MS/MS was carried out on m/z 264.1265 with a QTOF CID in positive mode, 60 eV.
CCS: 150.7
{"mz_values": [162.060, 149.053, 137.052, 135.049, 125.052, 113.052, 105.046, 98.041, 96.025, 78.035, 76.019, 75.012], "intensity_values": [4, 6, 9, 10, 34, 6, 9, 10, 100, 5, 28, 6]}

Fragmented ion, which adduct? [M+H]+. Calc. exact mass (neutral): 263.1182. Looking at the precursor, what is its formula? C12H15FN5O+. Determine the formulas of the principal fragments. 162.060 C9H7FN2+; 149.053 C8H6FN2+; 137.052 C7H6FN2+; 135.049 C8H6FN+; 125.052 C6H6FN2+; 113.052 C5H6FN2+; 98.041 C5H5FN+; 96.025 C5H3FN+. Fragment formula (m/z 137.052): C7H6FN2+. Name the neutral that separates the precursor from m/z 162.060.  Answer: C3H8N3O. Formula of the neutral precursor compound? C12H14FN5O. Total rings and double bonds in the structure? 8. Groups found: alcohol, aniline nitrogen, pyridine, pyrrolidine, aryl fluoride. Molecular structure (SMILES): OC1(Cn2ccnn2)CCN(c2ncccc2F)C1. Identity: 1-(3-fluoropyridin-2-yl)-3-[(1H-1,2,3-triazol-1-yl)methyl]pyrrolidin-3-ol.
